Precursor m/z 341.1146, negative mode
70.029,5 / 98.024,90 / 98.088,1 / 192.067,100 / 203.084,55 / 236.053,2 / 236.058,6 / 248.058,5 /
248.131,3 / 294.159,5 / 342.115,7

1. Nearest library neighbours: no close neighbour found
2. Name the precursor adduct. [M-H]-
3. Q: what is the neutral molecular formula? C18H18N2O5
4. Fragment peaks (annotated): 203.084 C11H11N2O2-; 192.067 C10H10NO3-; 98.024 C4H4NO2-
5. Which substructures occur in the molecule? carboxylic acid, amide, lactam, benzene ring, furan
6. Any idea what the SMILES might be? c1(CNC(=O)C2CC(=O)N(c3ccccc3)C2)cc(C)c(C(=O)O)o1
7. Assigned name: 3-methyl-5-{[(5-oxo-1-phenylpyrrolidin-3-yl)formamido]methyl}furan-2-carboxylic acid
8. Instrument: Bruker timsTOF Pro 2
9. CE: stepped 20/40/60 eV
10. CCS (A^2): 191.5
